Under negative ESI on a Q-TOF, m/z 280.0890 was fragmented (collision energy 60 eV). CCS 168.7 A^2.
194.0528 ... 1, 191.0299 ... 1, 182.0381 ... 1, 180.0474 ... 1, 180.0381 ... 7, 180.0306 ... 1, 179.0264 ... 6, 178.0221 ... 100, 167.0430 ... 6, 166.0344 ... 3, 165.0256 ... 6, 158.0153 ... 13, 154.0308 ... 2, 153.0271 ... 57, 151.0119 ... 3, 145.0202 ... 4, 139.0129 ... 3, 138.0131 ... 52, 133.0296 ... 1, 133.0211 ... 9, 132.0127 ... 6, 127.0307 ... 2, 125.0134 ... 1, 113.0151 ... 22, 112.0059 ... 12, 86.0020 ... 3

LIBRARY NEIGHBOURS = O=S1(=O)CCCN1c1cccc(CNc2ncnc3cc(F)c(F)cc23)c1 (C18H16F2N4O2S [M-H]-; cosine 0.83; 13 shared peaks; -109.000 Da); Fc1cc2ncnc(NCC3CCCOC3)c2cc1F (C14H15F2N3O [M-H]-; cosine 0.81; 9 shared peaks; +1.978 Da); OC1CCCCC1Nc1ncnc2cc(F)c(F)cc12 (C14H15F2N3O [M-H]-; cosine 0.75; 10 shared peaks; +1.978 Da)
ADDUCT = [M-H]-
FORMULA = C13H13F2N3O2
RDBE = 8
SMILES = OC1(CNc2ncnc3cc(F)c(F)cc23)CCOC1
NAME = 3-{[(6,7-difluoroquinazolin-4-yl)amino]methyl}oxolan-3-ol
